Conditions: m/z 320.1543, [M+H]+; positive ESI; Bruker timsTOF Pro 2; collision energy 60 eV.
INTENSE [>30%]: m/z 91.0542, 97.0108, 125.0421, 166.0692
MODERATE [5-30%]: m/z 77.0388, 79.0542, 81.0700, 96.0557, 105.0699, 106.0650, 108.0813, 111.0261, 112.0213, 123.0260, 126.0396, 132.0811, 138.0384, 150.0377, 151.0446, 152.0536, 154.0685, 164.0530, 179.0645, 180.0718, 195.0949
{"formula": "C15H21N5OS", "smiles": "Cc1nc2c(s1)CCCC2CN(C)C(=O)C(C)n1cncn1", "name": "N-methyl-N-[(2-methyl-4,5,6,7-tetrahydro-1,3-benzothiazol-4-yl)methyl]-2-(1H-1,2,4-triazol-1-yl)propanamide"}
